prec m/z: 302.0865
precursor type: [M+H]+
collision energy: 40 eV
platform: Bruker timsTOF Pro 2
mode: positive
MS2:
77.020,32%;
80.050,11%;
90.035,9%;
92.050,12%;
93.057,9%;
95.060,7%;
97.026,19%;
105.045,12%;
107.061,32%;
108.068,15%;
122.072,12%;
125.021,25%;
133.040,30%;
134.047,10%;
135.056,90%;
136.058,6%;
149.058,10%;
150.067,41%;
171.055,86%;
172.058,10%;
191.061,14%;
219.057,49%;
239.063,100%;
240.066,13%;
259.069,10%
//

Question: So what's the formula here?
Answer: C11H10F3N5O2
Question: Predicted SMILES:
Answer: O=C(CCC(F)(F)F)Nc1ccc(-n2nn[nH]c2=O)cc1
